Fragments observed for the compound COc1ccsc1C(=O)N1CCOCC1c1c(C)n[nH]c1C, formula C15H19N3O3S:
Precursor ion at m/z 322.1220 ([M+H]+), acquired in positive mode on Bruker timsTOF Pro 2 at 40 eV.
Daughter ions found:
dominant: m/z 141.0010
intermediate: m/z 125.9773; 139.0870; 142.9976; 169.0200; 184.0432
minor: m/z 140.0169
